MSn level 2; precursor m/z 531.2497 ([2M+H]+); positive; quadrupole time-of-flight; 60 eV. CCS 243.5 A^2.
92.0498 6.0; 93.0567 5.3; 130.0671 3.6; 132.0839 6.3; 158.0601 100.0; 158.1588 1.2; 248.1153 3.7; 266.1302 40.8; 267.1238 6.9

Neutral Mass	265.1215
Formula	C16H15N3O
Rdbe	11
Smiles	Cn1ccc2cc(C(=O)NCc3ccncc3)ccc21
